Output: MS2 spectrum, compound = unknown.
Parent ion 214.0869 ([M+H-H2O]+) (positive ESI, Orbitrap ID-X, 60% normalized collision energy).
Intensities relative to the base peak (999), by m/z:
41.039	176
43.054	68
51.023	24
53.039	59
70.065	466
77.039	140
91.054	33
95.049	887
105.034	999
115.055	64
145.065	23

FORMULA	C13H13NO3
SMILES	c1ccccc1C(=O)N1CC2CC1(C(=O)O)C2
NAME	2-benzoyl-2-azabicyclo[2.1.1]hexane-1-carboxylic acid
